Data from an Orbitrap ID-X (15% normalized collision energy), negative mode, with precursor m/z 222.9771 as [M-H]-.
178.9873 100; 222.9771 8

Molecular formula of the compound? C8H4ClF3O2. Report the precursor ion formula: C8H3ClF3O2-. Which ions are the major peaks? 178.9873 C7H3ClF3-. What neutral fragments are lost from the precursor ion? CO2 (carbon dioxide) to 178.9873. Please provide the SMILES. O=C(O)c1ccc(Cl)cc1C(F)(F)F. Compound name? 4-Chloro-2-(trifluoromethyl)benzoic acid.
